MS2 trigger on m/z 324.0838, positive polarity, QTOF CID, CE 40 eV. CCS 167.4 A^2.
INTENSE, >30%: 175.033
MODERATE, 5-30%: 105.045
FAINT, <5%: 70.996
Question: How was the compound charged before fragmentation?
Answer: [M+H]+
Question: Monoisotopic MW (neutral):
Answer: 323.0762
Question: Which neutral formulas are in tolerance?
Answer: C14H17N3O2S2 (+0.9 ppm), C7H14F4N5O3P (-1.6 ppm), C9H18ClN7S2 (+3.6 ppm), C25H9N (+9.4 ppm); 73 CHNOPSFCl formulas within 10 ppm
Question: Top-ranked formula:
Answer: C14H17N3O2S2
Question: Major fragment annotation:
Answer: 175.033 C9H7N2S+; 70.996 C3H3S+
Question: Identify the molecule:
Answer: 3-methyl-3-({[2-(pyridin-2-yl)-1,3-thiazol-4-yl]methyl}amino)-1lambda6-thiolane-1,1-dione
Question: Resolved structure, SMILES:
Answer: CC1(NCc2csc(-c3ccccn3)n2)CCS(=O)(=O)C1
